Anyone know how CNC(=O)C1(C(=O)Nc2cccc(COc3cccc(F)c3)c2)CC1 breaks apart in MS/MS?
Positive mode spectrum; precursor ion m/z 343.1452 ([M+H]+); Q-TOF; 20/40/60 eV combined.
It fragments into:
```text
69.033 : 15 [C4H5O+]
126.055 : 100 [C6H8NO2+]
132.045 : 15 [C8H6NO+]
172.076 : 9 [C11H10NO+]
184.076 : 8 [C12H10NO+]
200.071 : 23 [C12H10NO2+]
202.087 : 65 [C12H12NO2+]
231.113 : 65
325.135 : 9 [C19H18FN2O2+]
```
